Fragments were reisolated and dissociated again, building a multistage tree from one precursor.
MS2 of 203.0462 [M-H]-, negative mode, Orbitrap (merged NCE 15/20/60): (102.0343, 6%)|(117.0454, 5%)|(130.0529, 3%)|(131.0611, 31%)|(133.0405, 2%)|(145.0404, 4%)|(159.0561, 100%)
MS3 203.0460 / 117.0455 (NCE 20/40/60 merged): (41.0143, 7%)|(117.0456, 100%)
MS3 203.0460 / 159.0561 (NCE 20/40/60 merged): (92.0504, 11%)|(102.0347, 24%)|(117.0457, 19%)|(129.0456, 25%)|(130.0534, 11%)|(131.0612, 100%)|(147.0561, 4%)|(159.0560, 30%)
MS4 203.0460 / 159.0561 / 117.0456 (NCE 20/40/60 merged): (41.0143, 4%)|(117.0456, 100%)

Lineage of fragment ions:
C10H7N2O3-, minus C3H2O3 gives C7H5N2-
C10H7N2O3-, minus CO2 gives C9H7N2O-, minus C2H2O gives C7H5N2-
Question: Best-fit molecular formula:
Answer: C10H8N2O3
Question: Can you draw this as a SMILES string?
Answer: O=C(O)Cn1c(=O)cnc2ccccc21
